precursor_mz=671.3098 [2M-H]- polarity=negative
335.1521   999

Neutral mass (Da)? 336.1586
Formula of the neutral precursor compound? C19H20N4O2
Can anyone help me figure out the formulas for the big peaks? 335.1521 C19H19N4O2-
Ring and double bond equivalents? 12
Instrument: Bruker timsTOF Pro 2
Collision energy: 20 eV
Collision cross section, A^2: 255.1
